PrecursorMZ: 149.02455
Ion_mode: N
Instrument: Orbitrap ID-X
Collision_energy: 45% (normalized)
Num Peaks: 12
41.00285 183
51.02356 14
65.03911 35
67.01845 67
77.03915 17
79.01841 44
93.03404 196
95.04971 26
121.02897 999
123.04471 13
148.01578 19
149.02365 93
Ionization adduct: [M-H]-
Molecule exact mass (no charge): 150.0317
Formula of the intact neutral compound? C8H6O3
What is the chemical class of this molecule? Benzofurans
Assigned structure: O=C1COc2cc(O)ccc21
Any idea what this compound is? 6-hydroxybenzofuran-3(2H)-one
